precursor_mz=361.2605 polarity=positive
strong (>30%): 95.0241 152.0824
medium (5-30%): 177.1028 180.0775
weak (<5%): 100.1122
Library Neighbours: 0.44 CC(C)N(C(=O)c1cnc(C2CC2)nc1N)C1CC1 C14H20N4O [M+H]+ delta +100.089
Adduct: [M+H]+
Candidate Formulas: C20H32N4O2 (+1.9 ppm), C18H37N2O3P (-2.7 ppm), C17H33F5N2 (-8.8 ppm); 18 CHNOPSFCl formulas within 10 ppm
Formula: C20H32N4O2
Precursor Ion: C20H33N4O2+
Smiles: CCN(CC(=O)N1CCCCCC1)C(=O)c1ccn(C2CCCCC2)n1
Instrument: Bruker timsTOF Pro 2
Collision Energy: 40 eV
Ccs: 188.5
